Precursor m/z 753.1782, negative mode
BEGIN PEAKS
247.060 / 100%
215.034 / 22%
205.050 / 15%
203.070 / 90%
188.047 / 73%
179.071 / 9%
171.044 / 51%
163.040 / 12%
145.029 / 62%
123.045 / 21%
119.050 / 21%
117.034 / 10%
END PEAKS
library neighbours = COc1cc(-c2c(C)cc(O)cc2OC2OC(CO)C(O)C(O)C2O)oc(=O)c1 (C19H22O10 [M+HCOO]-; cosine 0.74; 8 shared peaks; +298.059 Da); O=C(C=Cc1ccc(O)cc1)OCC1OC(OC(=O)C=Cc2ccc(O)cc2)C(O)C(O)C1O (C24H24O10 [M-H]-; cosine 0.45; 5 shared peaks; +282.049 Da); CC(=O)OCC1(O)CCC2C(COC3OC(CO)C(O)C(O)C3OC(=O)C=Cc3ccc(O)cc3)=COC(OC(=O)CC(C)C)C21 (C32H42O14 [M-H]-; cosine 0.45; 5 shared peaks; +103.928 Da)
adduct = [M+Cl]-
formula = C34H38O17
groups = ester, phenol, alcohol, methoxy, glycoside, benzene ring
smiles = COc1cc(-c2c(C)cc(OC3OC(CO)C(O)C(O)C3O)cc2OC2OC(CO)C(O)C(O)C2OC(=O)C=Cc2ccc(O)cc2)oc(=O)c1
name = Aloenin B
instrument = Orbitrap ID-X
collision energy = NCE 60
